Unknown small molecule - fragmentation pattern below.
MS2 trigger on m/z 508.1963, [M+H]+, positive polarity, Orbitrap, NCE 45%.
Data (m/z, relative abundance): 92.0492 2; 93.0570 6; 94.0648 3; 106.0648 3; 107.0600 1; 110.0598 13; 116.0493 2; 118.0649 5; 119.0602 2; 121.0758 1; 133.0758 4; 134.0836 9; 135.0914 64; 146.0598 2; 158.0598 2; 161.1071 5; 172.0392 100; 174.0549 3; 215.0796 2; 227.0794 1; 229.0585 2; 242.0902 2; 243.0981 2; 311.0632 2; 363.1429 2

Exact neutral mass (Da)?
507.1882
Which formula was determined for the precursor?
C27H25F3N5O2+
Exercise: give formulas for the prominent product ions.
172.0392 C10H6NO2+, 161.1071 C10H13N2+, 135.0914 C8H11N2+
Which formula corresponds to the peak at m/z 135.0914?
C8H11N2+
Q: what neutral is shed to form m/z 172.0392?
C17H19F3N4
Proposed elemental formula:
C27H24F3N5O2
What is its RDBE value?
17
Chemical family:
Benzenoids > Benzene and substituted derivatives > Anilides
Can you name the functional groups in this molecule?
amide; tertiary amine; aniline nitrogen; benzene ring; pyridine; piperazine; furan
Structure, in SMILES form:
O=C(Nc1cc(C(F)(F)F)ccc1N1CCN(Cc2ccccn2)CC1)c1ccc(-c2ccncc2)o1
Compound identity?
SPHINX31
